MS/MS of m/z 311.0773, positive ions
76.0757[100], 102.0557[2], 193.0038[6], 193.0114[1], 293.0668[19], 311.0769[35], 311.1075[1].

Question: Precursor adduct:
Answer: [M+H]+
Question: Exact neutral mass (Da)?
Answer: 310.0696
Question: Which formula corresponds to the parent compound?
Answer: C12H14ClF3N2O2
Question: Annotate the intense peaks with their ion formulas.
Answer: 293.0668 C12H13ClF3N2O+, 193.0038 C8H5ClF3+, 76.0757 C3H10NO+
Question: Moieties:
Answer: alcohol, urea, benzene ring, trifluoromethyl, aryl chloride
Question: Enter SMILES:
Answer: c1(Cl)ccc(C(NC(=O)N(C)CCO)C(F)(F)F)cc1
Question: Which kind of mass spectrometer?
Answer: Bruker timsTOF Pro 2
Question: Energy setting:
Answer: 20 eV
Question: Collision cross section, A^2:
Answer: 167.7
